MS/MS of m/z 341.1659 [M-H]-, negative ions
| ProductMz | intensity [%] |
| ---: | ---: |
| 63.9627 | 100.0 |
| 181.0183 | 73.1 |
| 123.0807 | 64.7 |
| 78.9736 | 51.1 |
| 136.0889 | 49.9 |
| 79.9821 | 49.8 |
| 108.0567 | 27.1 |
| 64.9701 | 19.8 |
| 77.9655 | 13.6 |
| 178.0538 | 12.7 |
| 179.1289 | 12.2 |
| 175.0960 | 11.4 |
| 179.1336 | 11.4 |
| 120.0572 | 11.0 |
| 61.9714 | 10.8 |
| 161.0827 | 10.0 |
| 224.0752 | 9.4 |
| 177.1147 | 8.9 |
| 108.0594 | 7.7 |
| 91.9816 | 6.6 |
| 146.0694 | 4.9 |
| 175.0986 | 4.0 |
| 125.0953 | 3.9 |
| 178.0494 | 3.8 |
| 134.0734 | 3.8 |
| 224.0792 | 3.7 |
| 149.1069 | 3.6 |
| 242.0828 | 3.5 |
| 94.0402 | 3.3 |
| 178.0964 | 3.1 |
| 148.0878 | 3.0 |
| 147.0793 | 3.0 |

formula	C15H26N4O3S
smiles	CC(C)c1nnc2n1CC(NS(=O)(=O)CC1CCCCO1)CC2
instrument	Bruker timsTOF Pro 2
collision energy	60 eV
ccs	187.1
